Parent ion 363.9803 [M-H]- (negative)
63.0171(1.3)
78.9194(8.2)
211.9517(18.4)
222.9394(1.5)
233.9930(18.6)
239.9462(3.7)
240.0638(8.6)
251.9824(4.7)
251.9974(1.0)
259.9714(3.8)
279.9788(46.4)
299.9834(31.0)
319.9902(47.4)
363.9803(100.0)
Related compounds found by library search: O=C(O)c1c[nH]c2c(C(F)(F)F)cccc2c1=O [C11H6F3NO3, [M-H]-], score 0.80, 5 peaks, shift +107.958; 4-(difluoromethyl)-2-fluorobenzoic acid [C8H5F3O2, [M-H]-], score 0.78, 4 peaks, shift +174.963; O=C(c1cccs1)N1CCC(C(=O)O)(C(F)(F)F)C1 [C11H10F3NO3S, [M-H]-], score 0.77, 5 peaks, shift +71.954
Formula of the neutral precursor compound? C13H11BrF3NO3
Major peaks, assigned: 319.9902 C12H10BrF3NO-; 299.9834 C12H9BrF2NO-; 259.9714 C12H7BrNO-; 240.0638 C12H9F3NO-; 239.9462 C9H4BrFNO-; 211.9517 C8H4BrFN-; 78.9194 Br-
Losses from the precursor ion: CO2 (carbon dioxide) to 319.9902
Identify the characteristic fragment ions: 78.9194 = bromide
Contained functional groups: carboxylic acid, amide, benzene ring, trifluoromethyl, aryl bromide
Please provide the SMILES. O=C(O)C1(C(=O)NCc2ccc(Br)cc2C(F)(F)F)CC1
What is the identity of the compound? 1-({[4-bromo-2-(trifluoromethyl)phenyl]methyl}carbamoyl)cyclopropane-1-carboxylic acid
Instrument: Bruker timsTOF Pro 2
Collision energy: 20 eV
Collision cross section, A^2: 172.4
